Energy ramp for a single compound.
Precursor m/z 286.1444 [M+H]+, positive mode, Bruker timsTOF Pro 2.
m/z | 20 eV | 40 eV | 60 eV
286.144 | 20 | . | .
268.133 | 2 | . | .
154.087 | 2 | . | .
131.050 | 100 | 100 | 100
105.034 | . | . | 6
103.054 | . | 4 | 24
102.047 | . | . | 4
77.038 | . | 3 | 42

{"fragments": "131.050 C9H7O+; 103.054 C8H7+; 77.038 C6H5+", "formula": "C17H19NO3", "smiles": "O=C(O)C12CCCC1CN(Cc1cc3ccccc3o1)C2"}
